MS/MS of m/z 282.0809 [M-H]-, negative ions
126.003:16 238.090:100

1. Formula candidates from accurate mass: C13H17NO4S (+1.2 ppm), C6H12ClF2N9 (+3.4 ppm), C14H13N5S (-3.5 ppm), C10H15F2NO6 (+5.1 ppm), C13H14FNO5 (+9.1 ppm); 28 CHNOPSFCl formulas within 10 ppm
2. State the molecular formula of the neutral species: C13H17NO4S
3. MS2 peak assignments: 238.090 C12H16NO2S-, 126.003 C5H4NOS-
4. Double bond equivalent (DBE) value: 6
5. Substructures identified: carboxylic acid; amide; thiophene
6. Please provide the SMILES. CCC1CC(NC(=O)c2ccc(C(=O)O)s2)CCO1
7. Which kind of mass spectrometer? Bruker timsTOF Pro 2
8. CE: stepped 20/40/60 eV
9. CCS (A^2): 187.2
